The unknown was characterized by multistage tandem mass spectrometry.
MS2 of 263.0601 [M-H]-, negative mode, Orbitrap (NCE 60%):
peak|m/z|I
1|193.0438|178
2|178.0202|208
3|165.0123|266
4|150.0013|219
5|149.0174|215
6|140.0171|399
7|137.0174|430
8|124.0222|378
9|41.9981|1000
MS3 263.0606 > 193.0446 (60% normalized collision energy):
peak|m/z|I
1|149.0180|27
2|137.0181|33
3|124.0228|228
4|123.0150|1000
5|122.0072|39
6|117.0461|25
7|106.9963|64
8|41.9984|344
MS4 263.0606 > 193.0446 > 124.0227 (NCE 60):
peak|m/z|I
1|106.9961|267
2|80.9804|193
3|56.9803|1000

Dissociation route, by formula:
C11H11N4O2S- -(C2H2N2O)-> C9H9N2OS-
Question: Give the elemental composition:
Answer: C11H12N4O2S
Question: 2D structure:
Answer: NC(=O)CCNC(=O)c1ccc2nc(N)sc2c1
